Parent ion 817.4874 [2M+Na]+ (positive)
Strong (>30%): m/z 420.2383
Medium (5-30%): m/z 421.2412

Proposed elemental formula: C22H31N5O2
Unsaturation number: 10
Instrument: Bruker timsTOF Pro 2
Collision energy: stepped 20/40/60 eV
Collision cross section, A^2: 288.1
